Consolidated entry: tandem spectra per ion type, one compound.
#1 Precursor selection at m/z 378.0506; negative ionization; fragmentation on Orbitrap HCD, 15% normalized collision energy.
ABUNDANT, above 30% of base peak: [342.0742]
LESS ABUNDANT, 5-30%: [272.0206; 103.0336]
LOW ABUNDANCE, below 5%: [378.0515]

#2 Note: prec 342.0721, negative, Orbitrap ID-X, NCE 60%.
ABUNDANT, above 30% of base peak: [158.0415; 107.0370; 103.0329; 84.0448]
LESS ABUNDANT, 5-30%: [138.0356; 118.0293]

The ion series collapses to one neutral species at 343.0812 from 378.0506 as [M+Cl]-, 343.0794 from 342.0721 as [M-H]-.
Q: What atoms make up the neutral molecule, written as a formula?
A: C14H15F2N3O3S
Q: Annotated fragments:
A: from the [M+Cl]- precursor, 342.0742 C14H14F2N3O3S-; 272.0206 C11H8F2NO3S-; 103.0336 C3H7N2S-
Q: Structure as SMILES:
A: CN=C1SC(CC(=O)Nc2ccc(OC(F)F)cc2)C(=O)N1C
